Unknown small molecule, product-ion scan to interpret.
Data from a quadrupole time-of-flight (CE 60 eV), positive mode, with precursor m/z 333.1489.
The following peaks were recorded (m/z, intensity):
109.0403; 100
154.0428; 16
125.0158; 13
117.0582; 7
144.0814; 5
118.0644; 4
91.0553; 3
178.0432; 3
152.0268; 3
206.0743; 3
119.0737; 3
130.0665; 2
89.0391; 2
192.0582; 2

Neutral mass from [M+H]+: 333.1489 - 1.0073 = 332.1416 Da.
Formula: C17H21ClN4O, +3.7 ppm, RDBE 9 (one of 58 candidates at 10 ppm).
Main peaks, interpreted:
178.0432 C10H9ClN+, loss of C7H13N3O
154.0428 C8H9ClN+, loss of C9H13N3O
144.0814 C10H10N+, loss of C7H12ClN3O
125.0158 C7H6Cl+, loss of C10H16N4O; chlorobenzyl
118.0644 C8H8N+, loss of C9H14ClN3O
117.0582 C8H7N+, loss of C9H15ClN3O
109.0403 C5H5N2O+, loss of C12H17ClN2
91.0553 C7H7+, loss of C10H15ClN4O
Proposed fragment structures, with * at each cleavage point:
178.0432 *c1ccc(Cl)cc1N1CCC(*)C1
125.0158 *c1cc(Cl)ccc1C
109.0403 *C(=O)c1ccnn1C
91.0553 *c1ccc(C)c(*)c1
Hence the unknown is Cc1ccc(Cl)cc1N1CCC(CNC(=O)c2ccnn2C)C1, corresponding to C17H21ClN4O.
